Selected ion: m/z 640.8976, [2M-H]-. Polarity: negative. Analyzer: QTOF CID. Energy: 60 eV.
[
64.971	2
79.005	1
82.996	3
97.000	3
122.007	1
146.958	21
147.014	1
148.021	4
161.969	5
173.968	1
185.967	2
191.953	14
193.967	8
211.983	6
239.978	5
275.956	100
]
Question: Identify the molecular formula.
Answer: C10H8ClNO5S2
Question: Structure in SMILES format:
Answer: O=C(O)c1cc(S(=O)(=O)NCc2ccc(Cl)o2)cs1
